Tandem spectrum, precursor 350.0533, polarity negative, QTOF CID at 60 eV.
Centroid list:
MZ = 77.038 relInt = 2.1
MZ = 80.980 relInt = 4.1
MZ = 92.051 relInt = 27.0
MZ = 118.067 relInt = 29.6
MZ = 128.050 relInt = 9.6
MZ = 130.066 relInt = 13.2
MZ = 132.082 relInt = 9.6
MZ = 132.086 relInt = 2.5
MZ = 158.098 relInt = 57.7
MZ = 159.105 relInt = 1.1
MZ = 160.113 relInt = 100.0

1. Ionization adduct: [M-H]-
2. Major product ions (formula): 160.113 C11H14N-, 158.098 C11H12N-, 130.066 C9H8N-, 118.067 C8H8N-, 92.051 C6H6N-
3. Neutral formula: C16H17NO4S2
4. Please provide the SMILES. O=C(O)c1csc(S(=O)(=O)N(CC2CCC2)c2ccccc2)c1
